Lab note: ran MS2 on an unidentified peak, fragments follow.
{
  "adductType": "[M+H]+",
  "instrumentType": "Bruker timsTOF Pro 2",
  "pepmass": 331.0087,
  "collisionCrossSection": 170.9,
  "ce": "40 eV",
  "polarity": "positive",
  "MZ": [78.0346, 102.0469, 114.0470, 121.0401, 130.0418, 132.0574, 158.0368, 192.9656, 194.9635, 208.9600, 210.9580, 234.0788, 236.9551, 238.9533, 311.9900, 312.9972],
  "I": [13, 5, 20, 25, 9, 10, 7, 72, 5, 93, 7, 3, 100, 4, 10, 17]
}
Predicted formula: C15H11BrN2O2
Report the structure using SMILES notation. N(C(=O)C1=Cc2cc(Br)ccc2OC1)c1ccccn1
